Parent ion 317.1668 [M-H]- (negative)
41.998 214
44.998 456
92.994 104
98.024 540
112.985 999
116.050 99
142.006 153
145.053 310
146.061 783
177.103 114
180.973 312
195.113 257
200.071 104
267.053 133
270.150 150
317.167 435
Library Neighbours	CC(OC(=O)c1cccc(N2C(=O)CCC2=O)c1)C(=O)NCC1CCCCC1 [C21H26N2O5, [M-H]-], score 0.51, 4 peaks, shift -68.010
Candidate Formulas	C8H21F3N8O2 (+0.4 ppm), C18H23FN2O2 (-0.9 ppm), C9H25F2N6O2P (-1.2 ppm), C20H27ClO (-3.0 ppm), C15H24F2N2O3 (-4.5 ppm); 15 CHNOPSFCl formulas within 5 ppm
Formula	C18H23FN2O2
Fragments	195.113 C10H15N2O2-, 146.061 C9H8NO-, 145.053 C9H7NO-, 98.024 C4H4NO2-, 41.998 CNO-
Diagnostic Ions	41.998 = cyanate
Smiles	c1ccc(F)c(CNC(=O)C2CC(=O)N(C3CCCC3)C2)c1C
Instrument	Orbitrap ID-X
Collision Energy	merged NCE 20/30/60
